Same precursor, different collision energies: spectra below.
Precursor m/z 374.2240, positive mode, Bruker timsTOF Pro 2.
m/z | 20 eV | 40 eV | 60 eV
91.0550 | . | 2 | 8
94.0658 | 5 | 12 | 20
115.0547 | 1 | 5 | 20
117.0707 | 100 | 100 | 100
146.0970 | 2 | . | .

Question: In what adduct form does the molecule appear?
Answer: [M+H]+
Question: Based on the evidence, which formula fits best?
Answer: C24H27N3O
Question: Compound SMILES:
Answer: c1ccc2c(c1)C(N(Cc1ccc(C)cc1)C(=O)NCc1cccn1C)CC2
